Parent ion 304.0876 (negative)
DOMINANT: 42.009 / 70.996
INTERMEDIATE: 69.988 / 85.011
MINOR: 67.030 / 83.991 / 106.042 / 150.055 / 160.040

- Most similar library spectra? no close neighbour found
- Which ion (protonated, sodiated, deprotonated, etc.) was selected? [M-H]-
- Monoisotopic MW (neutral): 305.0946
- Formulas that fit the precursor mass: C13H21ClNO3P (+0.4 ppm), C13H15N5O2S (+0.8 ppm), C10H22ClFNO4P (-3.4 ppm), C8H16ClN9S (+3.6 ppm), C10H13F2N5O4 (+4.3 ppm); 24 CHNOPSFCl formulas within 5 ppm
- So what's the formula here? C13H15N5O2S
- What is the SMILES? COc1ccc(C(=O)N2CCSCC2c2nn[nH]n2)cc1
- Instrument: Orbitrap ID-X
- Which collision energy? NCE 60
